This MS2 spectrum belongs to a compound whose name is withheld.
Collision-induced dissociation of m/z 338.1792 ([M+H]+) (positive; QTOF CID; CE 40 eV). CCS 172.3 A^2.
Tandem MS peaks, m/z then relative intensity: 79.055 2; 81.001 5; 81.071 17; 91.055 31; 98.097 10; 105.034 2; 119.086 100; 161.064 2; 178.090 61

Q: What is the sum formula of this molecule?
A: C18H27NO3S
Q: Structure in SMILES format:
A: CC(C)(CC(=O)NC1CCCCC1S(C)(=O)=O)c1ccccc1
